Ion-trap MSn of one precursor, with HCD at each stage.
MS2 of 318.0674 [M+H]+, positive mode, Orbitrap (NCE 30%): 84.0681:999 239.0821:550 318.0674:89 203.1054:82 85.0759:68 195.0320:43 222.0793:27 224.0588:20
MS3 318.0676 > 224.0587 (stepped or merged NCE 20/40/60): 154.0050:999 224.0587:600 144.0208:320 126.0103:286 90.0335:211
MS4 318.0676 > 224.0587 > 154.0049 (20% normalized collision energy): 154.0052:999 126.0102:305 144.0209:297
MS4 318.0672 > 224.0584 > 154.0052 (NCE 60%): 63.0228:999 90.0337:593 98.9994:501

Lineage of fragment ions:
C12H17ClN3O3S+ -(C2H6O2S)-> C10H11ClN3O+ -(C3H6N2)-> C7H5ClNO+
C12H17ClN3O3S+ -(C2H6O2S)-> C10H11ClN3O+ -(C3H6N2)-> C7H5ClNO+
{"formula": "C12H16ClN3O3S", "class": "Benzene and substituted derivatives / Sulfanilides", "smiles": "Cc1c(OCC2=NCCN2)ccc(Cl)c1NS(C)(=O)=O", "name": "Dabuzalgron"}
